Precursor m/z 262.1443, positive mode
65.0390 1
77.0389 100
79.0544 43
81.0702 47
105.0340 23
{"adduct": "[M+H]+", "formula": "C15H19NO3", "fragments": "81.0702 C6H9+; 79.0544 C6H7+; 77.0389 C6H5+", "smiles": "C(=O)(NC1CCC(C(=O)OC)CC1)c1ccccc1", "instrument": "Bruker timsTOF Pro 2", "collision_energy": "60 eV", "ccs": "166.3"}
